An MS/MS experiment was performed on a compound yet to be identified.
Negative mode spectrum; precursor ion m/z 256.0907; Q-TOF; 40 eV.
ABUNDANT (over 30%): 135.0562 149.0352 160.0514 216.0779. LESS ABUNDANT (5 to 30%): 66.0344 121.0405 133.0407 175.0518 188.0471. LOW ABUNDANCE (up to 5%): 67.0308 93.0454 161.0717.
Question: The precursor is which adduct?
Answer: [M-H]-
Question: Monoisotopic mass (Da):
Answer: 257.0976
Question: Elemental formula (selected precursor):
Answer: C11H12F2N3O2-
Question: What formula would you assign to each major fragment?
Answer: 216.0779 C11H10N3O2-; 188.0471 C9H6N3O2-; 175.0518 C9H7N2O2-; 160.0514 C8H6N3O-; 149.0352 C7H5N2O2-; 135.0562 C7H7N2O-; 133.0407 C7H5N2O-; 121.0405 C6H5N2O-
Question: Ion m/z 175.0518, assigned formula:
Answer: C9H7N2O2-
Question: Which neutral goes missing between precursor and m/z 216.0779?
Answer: F2H2
Question: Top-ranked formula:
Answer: C11H13F2N3O2
Question: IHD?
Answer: 6
Question: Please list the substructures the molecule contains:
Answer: amide, pyrimidine
Question: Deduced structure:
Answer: FC(F)C(C)NC(=O)c1cc(=O)[nH]c(C2CC2)n1
